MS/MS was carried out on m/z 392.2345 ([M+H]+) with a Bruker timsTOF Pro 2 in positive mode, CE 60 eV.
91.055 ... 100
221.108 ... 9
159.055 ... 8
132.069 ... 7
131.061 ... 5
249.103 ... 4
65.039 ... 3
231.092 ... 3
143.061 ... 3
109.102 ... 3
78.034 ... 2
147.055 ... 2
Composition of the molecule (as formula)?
C24H29N3O2
Formula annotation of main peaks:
249.103 C16H13N2O+, 159.055 C9H7N2O+, 132.069 C8H8N2+, 131.061 C8H7N2+, 91.055 C7H7+, 65.039 C5H5+
Canonical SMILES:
CC1(C)CC(N(Cc2ccccc2)Cc2cc(=O)n3ccccc3n2)C(C)(C)O1
What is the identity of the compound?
2-{[benzyl(2,2,5,5-tetramethyloxolan-3-yl)amino]methyl}-4H-pyrido[1,2-a]pyrimidin-4-one
